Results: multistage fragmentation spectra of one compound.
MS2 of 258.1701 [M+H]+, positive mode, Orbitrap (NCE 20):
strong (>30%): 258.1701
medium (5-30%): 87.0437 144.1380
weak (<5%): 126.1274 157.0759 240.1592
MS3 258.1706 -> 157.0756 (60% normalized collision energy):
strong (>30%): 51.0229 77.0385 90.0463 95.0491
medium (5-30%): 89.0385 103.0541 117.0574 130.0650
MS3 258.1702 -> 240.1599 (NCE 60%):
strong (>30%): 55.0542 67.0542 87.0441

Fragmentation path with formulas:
C13H24NO4+ -(H2O)-> C13H22NO3+
FORMULA: C13H23NO4
SMILES: CCC1(CO)CCN(C(=O)C2COCCO2)CC1
